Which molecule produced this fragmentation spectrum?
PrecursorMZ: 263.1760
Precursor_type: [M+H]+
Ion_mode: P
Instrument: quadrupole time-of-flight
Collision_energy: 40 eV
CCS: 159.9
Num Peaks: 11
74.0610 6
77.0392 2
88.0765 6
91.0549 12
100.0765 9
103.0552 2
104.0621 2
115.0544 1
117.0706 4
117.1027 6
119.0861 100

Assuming [M+H]+, what neutral mass results? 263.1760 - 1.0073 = 262.1687 Da.
Within 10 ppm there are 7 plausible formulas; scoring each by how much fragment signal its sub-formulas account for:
C8H22N8S -0.3 ppm, 4%
C12H23FN2O3 -2.1 ppm, 18%
C15H22N2O2 +2.3 ppm, 100%
C10H23ClN6 +5.5 ppm, 4%
C8H19FN8O +8.2 ppm, 90%
best_formula=C15H22N2O2 ppm_error=+2.3 rdbe=6
Fragments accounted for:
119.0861 C9H11+, loss of C6H12N2O2
117.1027 C5H13N2O+, loss of C10H10O
100.0765 C5H10NO+, loss of C10H13NO; methylene-morpholinium
91.0549 C7H7+, loss of C8H16N2O2; benzyl/tropylium
88.0765 C4H10NO+, loss of C11H13NO
The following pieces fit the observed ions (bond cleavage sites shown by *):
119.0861 *Cc1cc(C)ccc1C
117.1027 *N1CCOC(CN)C1
The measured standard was 1-[2-(aminomethyl)morpholin-4-yl]-2-(2,5-dimethylphenyl)ethan-1-one (C15H22N2O2), SMILES Cc1ccc(C)c(CC(=O)N2CCOC(CN)C2)c1.
Remember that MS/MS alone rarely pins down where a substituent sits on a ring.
